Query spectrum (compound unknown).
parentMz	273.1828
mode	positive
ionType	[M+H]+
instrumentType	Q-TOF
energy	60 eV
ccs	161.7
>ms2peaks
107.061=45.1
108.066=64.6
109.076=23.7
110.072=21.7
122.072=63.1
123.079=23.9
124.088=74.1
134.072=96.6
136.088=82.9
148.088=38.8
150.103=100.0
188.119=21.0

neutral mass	272.1749
formula	C14H20N6
groups	aniline nitrogen; piperidine; pyrimidine
smiles	Cc1cc(N2CCC(c3nncn3C)CC2)nc(C)n1
